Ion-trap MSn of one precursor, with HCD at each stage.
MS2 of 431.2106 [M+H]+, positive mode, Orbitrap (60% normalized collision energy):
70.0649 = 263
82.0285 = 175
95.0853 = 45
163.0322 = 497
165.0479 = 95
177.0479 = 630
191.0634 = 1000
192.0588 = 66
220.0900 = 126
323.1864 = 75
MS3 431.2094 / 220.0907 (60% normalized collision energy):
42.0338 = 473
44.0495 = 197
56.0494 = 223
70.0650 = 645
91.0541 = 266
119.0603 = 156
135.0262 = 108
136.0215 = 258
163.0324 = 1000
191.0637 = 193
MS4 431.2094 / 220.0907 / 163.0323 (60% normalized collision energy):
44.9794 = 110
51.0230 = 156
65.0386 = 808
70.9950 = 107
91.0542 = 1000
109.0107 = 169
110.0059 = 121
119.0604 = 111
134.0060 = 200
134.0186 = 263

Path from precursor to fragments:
C22H31N4O3S+, minus C11H17NO3 gives C11H14N3S+, minus C3H7N gives C8H7N2S+
FORMULA	C22H30N4O3S
SMILES	CCOC(=O)C1CCC(CNC(=O)N2CCCn3nc(-c4cccs4)cc3C2)CC1
